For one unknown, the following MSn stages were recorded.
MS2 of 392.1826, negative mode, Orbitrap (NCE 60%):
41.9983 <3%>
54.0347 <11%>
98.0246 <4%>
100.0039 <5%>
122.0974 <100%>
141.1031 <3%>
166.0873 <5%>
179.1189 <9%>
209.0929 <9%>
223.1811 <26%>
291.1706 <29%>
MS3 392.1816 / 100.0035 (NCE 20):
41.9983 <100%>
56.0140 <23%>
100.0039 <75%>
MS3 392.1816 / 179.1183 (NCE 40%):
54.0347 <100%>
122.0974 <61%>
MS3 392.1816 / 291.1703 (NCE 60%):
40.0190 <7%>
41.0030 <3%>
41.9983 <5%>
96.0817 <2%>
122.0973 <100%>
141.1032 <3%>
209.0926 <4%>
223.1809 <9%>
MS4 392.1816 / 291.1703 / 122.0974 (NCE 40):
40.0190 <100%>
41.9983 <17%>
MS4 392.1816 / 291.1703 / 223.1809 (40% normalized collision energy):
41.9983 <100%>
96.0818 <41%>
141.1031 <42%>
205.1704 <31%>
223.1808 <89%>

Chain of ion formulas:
C19H26N3O6-, minus C16H24N2O3 gives C3H2NO3-
C19H26N3O6-, minus C9H11NO5 gives C10H15N2O-
C19H26N3O6-, minus C3H3NO3 gives C16H23N2O3-, minus C8H11NO3 gives C8H12N-
C19H26N3O6-, minus C3H3NO3 gives C16H23N2O3-, minus C3O2 gives C13H23N2O-
Adduct: [M-H]-
Give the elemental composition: C19H27N3O6
What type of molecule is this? Carboxylic acids and derivatives / Amino acids, peptides, and analogues
Tentative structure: O=C(O)CNC(=O)C1C(=O)N(C2CCCCC2)C(=O)N(C2CCCCC2)C1=O
Structure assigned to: Daprodustat
